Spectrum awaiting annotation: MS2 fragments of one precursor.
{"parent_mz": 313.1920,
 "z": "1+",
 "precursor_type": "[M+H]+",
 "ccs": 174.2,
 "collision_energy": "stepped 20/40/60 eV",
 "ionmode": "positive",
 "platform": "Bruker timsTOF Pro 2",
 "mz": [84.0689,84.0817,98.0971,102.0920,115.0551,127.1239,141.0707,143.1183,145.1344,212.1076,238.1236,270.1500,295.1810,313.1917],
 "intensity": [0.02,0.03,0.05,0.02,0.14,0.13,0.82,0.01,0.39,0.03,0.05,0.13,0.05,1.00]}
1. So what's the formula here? C19H24N2O2
2. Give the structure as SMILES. CC(O)CN1CCN(C(=O)Cc2ccc3ccccc3c2)CC1
